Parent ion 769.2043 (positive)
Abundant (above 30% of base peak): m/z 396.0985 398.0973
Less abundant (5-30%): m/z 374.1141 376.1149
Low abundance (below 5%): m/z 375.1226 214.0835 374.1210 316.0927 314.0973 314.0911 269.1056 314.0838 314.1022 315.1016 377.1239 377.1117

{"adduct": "[2M+Na]+", "neutral_mass": "373.1081", "formula": "C20H20ClNO4", "groups": "ester; amide; methoxy; benzene ring; aryl chloride", "smiles": "COC(=O)C1c2ccccc2CCN1C(=O)C(C)Oc1ccccc1Cl", "instrument": "Bruker timsTOF Pro 2", "collision_energy": "40 eV", "ccs": "268.5"}
